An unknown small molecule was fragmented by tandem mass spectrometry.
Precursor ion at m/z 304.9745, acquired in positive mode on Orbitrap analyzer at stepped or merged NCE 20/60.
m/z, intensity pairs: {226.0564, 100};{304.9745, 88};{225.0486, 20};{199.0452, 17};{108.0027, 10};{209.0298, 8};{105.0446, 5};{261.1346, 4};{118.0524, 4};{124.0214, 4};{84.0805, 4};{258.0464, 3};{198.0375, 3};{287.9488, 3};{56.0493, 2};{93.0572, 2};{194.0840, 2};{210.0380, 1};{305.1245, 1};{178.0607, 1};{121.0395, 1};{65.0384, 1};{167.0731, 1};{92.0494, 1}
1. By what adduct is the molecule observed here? [M+H]+
2. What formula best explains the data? C13H9BrN2S
3. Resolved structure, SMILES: Nc1ccc(-c2nc3ccc(Br)cc3s2)cc1
4. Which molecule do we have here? 4-(6-Bromo-2-benzothiazolyl)benzenamine
